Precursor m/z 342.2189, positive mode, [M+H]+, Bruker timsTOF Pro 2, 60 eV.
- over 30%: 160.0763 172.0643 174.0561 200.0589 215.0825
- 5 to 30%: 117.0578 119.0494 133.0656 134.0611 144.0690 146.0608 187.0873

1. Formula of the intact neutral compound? C20H27N3O2
2. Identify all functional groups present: amide, methoxy, benzene ring, imidazole
3. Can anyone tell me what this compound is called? N-cycloheptyl-2-(3-methoxyphenyl)-N,5-dimethyl-1H-imidazole-4-carboxamide
4. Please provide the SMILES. O(C)c1cccc(-c2nc(C(=O)N(C)C3CCCCCC3)c(C)[nH]2)c1
